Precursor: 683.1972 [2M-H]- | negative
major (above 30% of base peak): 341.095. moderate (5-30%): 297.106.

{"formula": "C18H15FN2O4", "fragments": "341.095 C18H14FN2O4-", "instrument": "Bruker timsTOF Pro 2", "collision_energy": "40 eV", "ccs": "260.8"}
